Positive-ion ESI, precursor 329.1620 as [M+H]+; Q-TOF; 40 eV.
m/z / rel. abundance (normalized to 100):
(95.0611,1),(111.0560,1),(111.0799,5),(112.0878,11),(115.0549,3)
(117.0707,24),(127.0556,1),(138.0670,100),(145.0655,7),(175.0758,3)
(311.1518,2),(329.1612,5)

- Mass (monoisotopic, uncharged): 328.1535
- Ion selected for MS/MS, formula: C17H21N4O3+
- Which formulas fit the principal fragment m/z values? 145.0655 C10H9O+; 138.0670 C6H8N3O+; 117.0707 C9H9+; 115.0549 C9H7+; 112.0878 C5H10N3+
- Label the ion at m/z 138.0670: C6H8N3O+
- Which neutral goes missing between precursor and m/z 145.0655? C7H12N4O2
- Elemental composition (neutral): C17H20N4O3
- Hydrogen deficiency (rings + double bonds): 10
- Key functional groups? amide, benzene ring, pyrrolidine, pyrazole
- Candidate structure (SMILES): Cc1nn(C)c(N)c1C(=O)N1CCCC1c1ccc2c(c1)OCO2
